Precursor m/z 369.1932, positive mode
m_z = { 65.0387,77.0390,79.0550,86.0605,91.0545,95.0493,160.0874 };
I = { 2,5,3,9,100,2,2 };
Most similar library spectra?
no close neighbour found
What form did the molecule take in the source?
[M+H]+
What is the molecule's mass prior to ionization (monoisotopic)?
368.1848
From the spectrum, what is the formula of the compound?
C20H24N4O3
Can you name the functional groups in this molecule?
amide; benzene ring; morpholine
Propose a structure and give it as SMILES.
O=C(C1CC12CCOC2)N1CCOCC1c1ncnn1Cc1ccccc1
Putative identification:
3-(1-benzyl-1H-1,2,4-triazol-5-yl)-4-{5-oxaspiro[2.4]heptane-1-carbonyl}morpholine
Instrument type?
Bruker timsTOF Pro 2
Energy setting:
60 eV
CCS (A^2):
186.5
